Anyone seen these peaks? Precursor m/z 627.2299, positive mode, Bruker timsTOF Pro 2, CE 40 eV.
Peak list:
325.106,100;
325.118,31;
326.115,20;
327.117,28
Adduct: [2M+Na]+
Formula: C15H18N4OS
Precursor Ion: C30H36N8NaO2S2+
